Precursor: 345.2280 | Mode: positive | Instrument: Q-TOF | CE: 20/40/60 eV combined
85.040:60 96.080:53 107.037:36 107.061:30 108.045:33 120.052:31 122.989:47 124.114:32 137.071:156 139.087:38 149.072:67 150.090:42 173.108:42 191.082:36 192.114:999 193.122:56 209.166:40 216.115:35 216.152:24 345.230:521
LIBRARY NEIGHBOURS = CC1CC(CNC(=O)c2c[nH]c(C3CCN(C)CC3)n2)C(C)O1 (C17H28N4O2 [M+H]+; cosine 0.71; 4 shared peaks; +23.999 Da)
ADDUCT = [M+H]+
FORMULA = C19H28N4O2
PRECURSOR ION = C19H29N4O2+
SMILES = C1CCC=C(CCNC(=O)C(C)N2CCc3ncnc(OC)c3C2)C1
NAME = N-[2-(cyclohex-1-en-1-yl)ethyl]-2-{4-methoxy-5H,6H,7H,8H-pyrido[4,3-d]pyrimidin-6-yl}propanamide
